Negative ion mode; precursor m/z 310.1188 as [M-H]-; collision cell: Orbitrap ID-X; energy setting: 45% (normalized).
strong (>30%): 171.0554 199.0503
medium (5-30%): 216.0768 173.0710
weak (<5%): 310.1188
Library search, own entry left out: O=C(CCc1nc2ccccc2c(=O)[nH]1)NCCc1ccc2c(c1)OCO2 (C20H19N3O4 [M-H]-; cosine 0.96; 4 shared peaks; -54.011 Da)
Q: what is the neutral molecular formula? C17H17N3O3
Give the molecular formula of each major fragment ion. 216.0768 C11H10N3O2-, 199.0503 C11H7N2O2-, 173.0710 C10H9N2O-, 171.0554 C10H7N2O-
Unsaturation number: 11
Structure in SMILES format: O=C(CCc1nc(=O)c2ccccc2[nH]1)NCCc1ccco1
